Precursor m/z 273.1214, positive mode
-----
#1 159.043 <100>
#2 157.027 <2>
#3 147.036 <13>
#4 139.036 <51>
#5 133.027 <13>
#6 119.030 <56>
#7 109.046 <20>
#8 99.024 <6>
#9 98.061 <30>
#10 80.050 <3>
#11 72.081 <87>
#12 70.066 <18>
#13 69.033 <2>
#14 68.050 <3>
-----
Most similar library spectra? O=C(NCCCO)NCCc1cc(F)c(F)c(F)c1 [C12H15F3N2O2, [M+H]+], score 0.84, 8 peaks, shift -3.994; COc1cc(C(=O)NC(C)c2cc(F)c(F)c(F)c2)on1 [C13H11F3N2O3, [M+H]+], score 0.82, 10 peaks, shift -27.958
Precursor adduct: [M+H]+
What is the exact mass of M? 272.1136
Formula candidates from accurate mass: C9H21ClN2O5 (+0.8 ppm), C13H15F3N2O (+1.7 ppm), C13H18F2N2S (-6.4 ppm), C7H18ClFN6O2 (-8.3 ppm); 25 CHNOPSFCl formulas within 10 ppm
Determine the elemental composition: C13H15F3N2O
Fragment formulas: 159.043 C8H6F3+, 133.027 C6H4F3+, 98.061 C5H8NO+, 72.081 C4H10N+, 70.066 C4H8N+
Substructure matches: urea, benzene ring, aryl fluoride
Identity: 3-methyl-3-(prop-2-en-1-yl)-1-[2-(3,4,5-trifluorophenyl)ethyl]urea
Identify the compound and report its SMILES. C=CCN(C)C(=O)NCCc1cc(F)c(F)c(F)c1
Instrument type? Bruker timsTOF Pro 2
CE: 40 eV
Collision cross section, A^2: 155.4
